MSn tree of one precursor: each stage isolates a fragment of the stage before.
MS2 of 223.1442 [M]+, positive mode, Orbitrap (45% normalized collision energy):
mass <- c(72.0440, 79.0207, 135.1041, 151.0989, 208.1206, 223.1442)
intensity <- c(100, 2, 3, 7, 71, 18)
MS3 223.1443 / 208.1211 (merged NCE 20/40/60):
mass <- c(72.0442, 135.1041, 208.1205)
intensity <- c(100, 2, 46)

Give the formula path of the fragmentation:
C12H19N2O2+, minus CH3 gives C11H16N2O2+
{"formula": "C12H19N2O2+", "smiles": "c1ccc(OC(=O)N(C)C)cc1[N+](C)(C)C", "name": "Neostigmine"}
